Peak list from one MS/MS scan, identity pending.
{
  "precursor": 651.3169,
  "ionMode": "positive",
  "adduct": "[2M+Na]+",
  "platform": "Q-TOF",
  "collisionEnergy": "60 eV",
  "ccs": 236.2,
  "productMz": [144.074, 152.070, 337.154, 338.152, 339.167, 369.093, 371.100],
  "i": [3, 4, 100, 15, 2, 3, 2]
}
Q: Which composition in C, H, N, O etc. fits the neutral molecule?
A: C18H22N2O3
Q: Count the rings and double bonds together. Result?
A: 9
Q: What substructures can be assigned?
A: carboxylic acid; amide; benzene ring; indole; piperidine
Q: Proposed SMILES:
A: Cn1cc(CCC(=O)N2CCCC(C(=O)O)C2)c2ccccc21
